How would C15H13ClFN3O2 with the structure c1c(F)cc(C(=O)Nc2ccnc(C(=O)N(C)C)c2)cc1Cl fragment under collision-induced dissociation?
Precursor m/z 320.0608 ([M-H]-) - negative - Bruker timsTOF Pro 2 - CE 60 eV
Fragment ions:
118.017:100 147.020:19[C7H3N2O2-] 132.036:15 162.035:14 130.016:14 88.007:12 90.022:12[C5H2N2-] 183.037:9[C11H4FN2-] 107.037:8 190.061:7[C9H8N3O2-] 162.069:4 185.054:3 104.038:3[C6H4N2-]
